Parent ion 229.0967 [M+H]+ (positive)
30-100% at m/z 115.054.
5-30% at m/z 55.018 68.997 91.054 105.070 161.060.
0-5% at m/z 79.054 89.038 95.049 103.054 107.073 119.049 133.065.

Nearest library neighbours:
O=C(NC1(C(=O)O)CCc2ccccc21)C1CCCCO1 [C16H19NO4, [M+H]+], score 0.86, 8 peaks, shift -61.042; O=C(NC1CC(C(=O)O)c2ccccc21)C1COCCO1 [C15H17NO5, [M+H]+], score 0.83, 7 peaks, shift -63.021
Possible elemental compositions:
C13H12N2O2 (-2.0 ppm), C5H14ClFN6O (-3.3 ppm), C8H12F4N2O (+3.7 ppm), C6H9FN8O (+4.8 ppm); 7 CHNOPSFCl formulas within 5 ppm
Deduce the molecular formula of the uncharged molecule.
C13H12N2O2
Which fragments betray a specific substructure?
91.054 = benzyl/tropylium
Chemical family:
Cinnamic acids and derivatives / Cinnamic acids
Compound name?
ozagrel
Structure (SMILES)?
O=C(O)C=Cc1ccc(Cn2ccnc2)cc1
Which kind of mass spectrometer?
Orbitrap ID-X
CE:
NCE 60%
